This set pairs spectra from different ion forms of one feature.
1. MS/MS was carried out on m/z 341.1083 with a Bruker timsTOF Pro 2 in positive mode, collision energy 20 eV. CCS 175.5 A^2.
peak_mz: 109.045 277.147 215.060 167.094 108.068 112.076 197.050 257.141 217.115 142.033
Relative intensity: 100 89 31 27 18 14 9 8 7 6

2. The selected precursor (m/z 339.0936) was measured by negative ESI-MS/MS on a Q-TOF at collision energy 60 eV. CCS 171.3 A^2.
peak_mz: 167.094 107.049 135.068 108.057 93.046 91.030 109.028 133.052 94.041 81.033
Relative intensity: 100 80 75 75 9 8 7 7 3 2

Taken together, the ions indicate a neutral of 340.1010 from 341.1083 as [M+H]+, 340.1009 from 339.0936 as [M-H]-.
Formula: C14H17FN4O3S
Fragments: from the [M+H]+ precursor, 109.045 C7H6F+, 108.068 C6H8N2+
Smiles: COC1CN(S(=O)(=O)Cc2ccc(F)cc2)CC1c1c[nH]nn1
Name: 4-[(3S,4S)-1-[(4-fluorophenyl)methanesulfonyl]-4-methoxypyrrolidin-3-yl]-1H-1,2,3-triazole
